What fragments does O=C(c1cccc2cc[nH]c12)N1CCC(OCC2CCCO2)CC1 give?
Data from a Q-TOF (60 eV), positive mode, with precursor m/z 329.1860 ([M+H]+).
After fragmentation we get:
-----
116.0498/100 <C8H6N+>
144.0448/28 <C9H6NO+>
89.0385/12 <C7H5+>
130.0655/8 <C9H8N+>
-----
Collision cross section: 174.0
